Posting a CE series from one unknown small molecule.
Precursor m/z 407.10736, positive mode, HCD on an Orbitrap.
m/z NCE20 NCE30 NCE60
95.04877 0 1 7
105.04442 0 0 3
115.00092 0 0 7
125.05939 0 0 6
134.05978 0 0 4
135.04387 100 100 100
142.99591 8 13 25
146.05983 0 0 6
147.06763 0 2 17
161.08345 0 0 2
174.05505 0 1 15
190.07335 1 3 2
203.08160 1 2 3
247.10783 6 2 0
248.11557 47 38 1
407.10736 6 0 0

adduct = [M+H]+
formula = C19H19FN2O5S
smiles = COCCNc1oc(-c2ccc(OC)cc2)nc1S(=O)(=O)c1ccc(F)cc1
